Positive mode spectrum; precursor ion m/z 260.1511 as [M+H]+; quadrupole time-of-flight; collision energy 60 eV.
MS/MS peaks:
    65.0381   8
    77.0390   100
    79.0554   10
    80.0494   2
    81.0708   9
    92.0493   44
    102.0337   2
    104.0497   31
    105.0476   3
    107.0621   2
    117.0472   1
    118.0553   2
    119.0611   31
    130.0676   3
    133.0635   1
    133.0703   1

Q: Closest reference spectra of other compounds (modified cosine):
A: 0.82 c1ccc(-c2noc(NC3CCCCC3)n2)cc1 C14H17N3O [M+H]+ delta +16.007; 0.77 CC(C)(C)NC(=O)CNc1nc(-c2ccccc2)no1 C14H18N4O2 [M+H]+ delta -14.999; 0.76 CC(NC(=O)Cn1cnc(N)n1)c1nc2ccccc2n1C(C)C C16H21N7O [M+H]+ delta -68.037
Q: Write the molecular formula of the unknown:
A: C13H17N5O
Q: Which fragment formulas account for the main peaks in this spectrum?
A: 81.0708 C6H9+; 79.0554 C6H7+; 77.0390 C6H5+; 65.0381 C5H5+
Q: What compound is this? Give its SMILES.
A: OC1CCC(Nc2nnnn2-c2ccccc2)CC1
